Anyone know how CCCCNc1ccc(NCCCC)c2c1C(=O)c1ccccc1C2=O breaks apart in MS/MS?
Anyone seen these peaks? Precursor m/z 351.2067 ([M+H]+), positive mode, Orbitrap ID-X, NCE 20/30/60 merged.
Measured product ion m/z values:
223.0867:16 251.0814:100 294.1364:59 307.1442:2 351.2049:55
